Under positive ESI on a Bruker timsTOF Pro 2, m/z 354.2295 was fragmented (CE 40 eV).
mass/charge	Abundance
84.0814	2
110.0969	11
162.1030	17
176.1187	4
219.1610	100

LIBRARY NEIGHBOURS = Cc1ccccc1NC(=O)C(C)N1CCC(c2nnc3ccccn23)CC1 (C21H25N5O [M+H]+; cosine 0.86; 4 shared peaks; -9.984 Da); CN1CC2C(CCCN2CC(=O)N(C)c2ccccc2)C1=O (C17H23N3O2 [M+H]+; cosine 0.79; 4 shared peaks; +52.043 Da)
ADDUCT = [M+H]+
NEUTRAL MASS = 353.2216
FORMULA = C20H27N5O
PRECURSOR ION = C20H28N5O+
DIAGNOSTIC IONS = 84.0814 = tetrahydropyridinium (piperidine type)
GROUPS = amide; tertiary amine; benzene ring; piperidine
SMILES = CC(C(=O)N(C)c1ccccc1)N1CCC(c2n[nH]c(C3CC3)n2)CC1
